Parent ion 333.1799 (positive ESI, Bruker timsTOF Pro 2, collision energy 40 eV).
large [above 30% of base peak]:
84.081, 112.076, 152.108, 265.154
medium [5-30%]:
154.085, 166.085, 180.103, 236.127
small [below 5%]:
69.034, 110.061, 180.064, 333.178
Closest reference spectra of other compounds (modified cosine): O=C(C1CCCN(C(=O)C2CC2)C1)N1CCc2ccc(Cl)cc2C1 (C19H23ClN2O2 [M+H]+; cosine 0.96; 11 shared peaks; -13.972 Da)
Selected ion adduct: [M+H]+
Monoisotopic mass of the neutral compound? 332.1712
Possible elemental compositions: C16H23F3N2O2 (+4.4 ppm), C11H21F5N6 (-6.5 ppm), C21H23F3 (-7.7 ppm), C16H29O5P (-7.9 ppm), C13H24N4O6 (+9.1 ppm); 36 CHNOPSFCl formulas within 10 ppm
Which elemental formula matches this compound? C16H23F3N2O2
What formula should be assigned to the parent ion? C16H24F3N2O2+
Annotated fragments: 265.154 C12H20F3N2O+, 180.103 C10H14NO2+, 154.085 C6H11F3N+, 112.076 C6H10NO+, 84.081 C5H10N+
Assigned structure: O=C(C1CC1)N1CCCC(C(=O)N2CCCC(C(F)(F)F)C2)C1
